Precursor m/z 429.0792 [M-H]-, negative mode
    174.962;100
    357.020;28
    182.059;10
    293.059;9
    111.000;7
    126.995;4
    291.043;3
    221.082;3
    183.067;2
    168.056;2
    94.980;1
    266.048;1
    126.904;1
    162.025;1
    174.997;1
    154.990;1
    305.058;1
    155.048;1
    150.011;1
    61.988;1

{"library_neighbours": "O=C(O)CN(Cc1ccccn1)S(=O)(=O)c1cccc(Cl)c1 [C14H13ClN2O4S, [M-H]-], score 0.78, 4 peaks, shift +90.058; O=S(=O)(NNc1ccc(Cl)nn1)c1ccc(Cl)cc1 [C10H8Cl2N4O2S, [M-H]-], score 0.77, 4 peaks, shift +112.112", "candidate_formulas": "C18H12F6N4O2 (+0.1 ppm), C20H19ClN4O3S (-0.4 ppm), C21H11F5N4O (+2.7 ppm), C15H28Cl2F3O2PS (-2.8 ppm); 155 CHNOPSFCl formulas within 5 ppm", "formula": "C20H19ClN4O3S", "precursor_ion": "C20H18ClN4O3S-", "fragments": "357.020 C16H10ClN4O2S-", "groups": "sulfone, methoxy, benzene ring, aryl chloride", "smiles": "COCCCn1c(N)c(S(=O)(=O)c2ccc(Cl)cc2)c2nc3ccccc3nc21", "instrument": "Orbitrap ID-X", "collision_energy": "NCE 60"}
